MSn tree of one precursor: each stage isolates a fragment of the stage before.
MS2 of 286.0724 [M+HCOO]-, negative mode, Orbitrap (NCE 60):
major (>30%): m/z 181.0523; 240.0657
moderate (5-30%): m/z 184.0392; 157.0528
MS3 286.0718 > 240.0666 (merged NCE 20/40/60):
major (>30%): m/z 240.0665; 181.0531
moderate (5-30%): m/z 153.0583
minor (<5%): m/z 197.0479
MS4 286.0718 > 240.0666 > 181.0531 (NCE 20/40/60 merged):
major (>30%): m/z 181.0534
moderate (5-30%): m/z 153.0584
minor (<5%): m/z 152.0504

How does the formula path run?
C15H12NO5- -(CH2O2)-> C14H10NO3- -(C2H3O2)-> C12H7NO-
What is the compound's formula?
C14H11NO3
What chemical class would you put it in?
Organoheterocyclic compounds > Indoles and derivatives
NP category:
Alkaloids > Tryptophan alkaloids > Carbazole alkaloids
Candidate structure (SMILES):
COC(=O)c1cc(O)c2[nH]c3ccccc3c2c1
Identity:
Clausine E
